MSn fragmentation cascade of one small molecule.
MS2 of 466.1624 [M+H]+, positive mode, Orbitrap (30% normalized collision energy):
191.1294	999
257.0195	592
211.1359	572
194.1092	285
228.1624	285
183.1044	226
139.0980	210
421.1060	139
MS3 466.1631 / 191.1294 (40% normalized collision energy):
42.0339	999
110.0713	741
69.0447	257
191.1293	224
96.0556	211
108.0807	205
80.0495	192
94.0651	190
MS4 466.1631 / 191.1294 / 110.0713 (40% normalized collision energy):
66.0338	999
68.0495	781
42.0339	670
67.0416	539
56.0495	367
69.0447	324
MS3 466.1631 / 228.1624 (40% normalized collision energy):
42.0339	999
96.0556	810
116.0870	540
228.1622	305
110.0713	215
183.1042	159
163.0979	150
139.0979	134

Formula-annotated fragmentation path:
C20H23F3N7OS+, minus C10H8F3N3OS gives C10H15N4+, minus C5H7N gives C5H8N3+
C20H23F3N7OS+, minus C10H4F2N2OS gives C10H19FN5+
Question: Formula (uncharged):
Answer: C20H22F3N7OS
Question: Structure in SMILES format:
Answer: Cn1ncc(NC(=O)c2nc(-c3c(F)cccc3F)sc2N)c1N1CCC(N)C(F)CC1
